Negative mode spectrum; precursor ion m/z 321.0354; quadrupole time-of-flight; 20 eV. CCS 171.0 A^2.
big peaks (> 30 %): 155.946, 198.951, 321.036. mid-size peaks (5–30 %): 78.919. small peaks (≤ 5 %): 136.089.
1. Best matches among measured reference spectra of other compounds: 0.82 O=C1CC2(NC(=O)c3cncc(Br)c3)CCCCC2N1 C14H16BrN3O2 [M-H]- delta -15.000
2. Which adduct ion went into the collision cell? [M-H]-
3. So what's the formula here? C13H15BrN4O
4. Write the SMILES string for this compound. Cc1nn(C)c(C)c1CNC(=O)c1cncc(Br)c1
